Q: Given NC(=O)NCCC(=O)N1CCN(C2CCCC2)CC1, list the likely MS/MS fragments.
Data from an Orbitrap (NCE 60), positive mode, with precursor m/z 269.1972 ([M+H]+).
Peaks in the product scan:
BIG PEAKS: 87.092 | MID-SIZE PEAKS: 44.049 69.070 70.029 70.065 85.076 98.060 113.071 141.066 141.102 155.154 167.082 179.154 | SMALL PEAKS: 41.039 86.060 112.076
